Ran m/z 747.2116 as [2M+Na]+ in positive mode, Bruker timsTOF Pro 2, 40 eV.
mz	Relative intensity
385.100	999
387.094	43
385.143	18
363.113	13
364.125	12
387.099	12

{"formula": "C18H19FN2O3S"}
